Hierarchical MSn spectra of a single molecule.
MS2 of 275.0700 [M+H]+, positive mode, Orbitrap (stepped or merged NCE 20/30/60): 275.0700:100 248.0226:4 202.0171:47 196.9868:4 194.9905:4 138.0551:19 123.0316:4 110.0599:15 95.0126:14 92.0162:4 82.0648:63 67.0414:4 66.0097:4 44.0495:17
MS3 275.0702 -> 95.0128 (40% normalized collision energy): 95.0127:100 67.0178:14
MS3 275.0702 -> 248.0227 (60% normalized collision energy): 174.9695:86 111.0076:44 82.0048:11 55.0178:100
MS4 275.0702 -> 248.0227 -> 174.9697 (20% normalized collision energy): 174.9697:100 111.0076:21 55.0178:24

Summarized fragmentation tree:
C10H15N2O5S+ -(C5H12N2O3S)-> C5H3O2+
What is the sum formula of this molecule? C10H14N2O5S. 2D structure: CN(C)S(=O)(=O)c1ccc(C(=O)N2CC(O)C2)o1.
